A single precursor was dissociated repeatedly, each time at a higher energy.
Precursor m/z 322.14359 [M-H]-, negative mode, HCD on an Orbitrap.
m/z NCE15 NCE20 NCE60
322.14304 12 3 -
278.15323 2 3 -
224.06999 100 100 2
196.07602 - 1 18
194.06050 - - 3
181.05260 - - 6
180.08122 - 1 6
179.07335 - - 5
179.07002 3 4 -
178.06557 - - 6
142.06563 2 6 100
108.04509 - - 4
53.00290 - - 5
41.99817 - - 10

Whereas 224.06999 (C14H10NO2-) is the most intense fragment under gentle conditions, 142.06563 (C10H8N-) prevails under harsh ones.
FORMULA: C20H21NO3
SMILES: O=C1CC(C(=O)Nc2cccc3ccccc23)C2(CCCCC2)O1
